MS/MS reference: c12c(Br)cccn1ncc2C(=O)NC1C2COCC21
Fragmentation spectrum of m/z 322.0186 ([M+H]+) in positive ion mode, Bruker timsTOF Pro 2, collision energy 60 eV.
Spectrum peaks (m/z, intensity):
- strong (above 30% of base peak): 116.0375 [C7H4N2+], 194.9559 [C7H4BrN2+], 222.9507 [C8H4BrN2O+]
- medium (5-30%): 88.0313, 89.0267 [C6H3N+], 144.0319 [C8H4N2O+], 166.9496, 167.9452
